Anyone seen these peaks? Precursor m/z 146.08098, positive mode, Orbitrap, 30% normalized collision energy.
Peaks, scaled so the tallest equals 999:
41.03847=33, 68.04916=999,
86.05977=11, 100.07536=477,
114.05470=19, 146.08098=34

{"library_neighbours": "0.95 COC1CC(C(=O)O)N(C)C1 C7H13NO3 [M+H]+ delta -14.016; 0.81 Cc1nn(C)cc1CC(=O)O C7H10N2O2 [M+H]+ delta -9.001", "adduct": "[M+H]+", "neutral_mass": "145.0739", "formula": "C6H11NO3", "groups": "carboxylic acid, methoxy, secondary amine, pyrrolidine", "name": "(2s,4r)-4-methoxyproline", "smiles": "COC1CNC(C(=O)O)C1"}
